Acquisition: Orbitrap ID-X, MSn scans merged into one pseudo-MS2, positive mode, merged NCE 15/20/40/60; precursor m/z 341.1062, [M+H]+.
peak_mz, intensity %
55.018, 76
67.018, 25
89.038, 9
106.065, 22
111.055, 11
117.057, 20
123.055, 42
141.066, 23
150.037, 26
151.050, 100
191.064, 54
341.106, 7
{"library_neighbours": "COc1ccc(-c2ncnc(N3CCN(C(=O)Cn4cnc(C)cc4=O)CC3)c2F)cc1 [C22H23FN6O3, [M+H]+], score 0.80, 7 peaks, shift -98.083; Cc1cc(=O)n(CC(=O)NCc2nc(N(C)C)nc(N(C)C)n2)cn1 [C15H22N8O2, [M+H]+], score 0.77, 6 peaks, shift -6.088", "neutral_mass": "340.0994", "candidate_formulas": "C15H18FN2O4P (+0.3 ppm), C17H16N4O2S (-1.4 ppm), C11H15F3N4O5 (-1.6 ppm), C17H22ClO3P (-1.7 ppm), C16H20O6S (+2.5 ppm); 43 CHNOPSFCl formulas within 5 ppm", "formula": "C17H16N4O2S", "rdbe": "12", "smiles": "c1(-c2csc(C)n2)ccccc1NC(=O)Cn1cnc(C)cc1=O"}
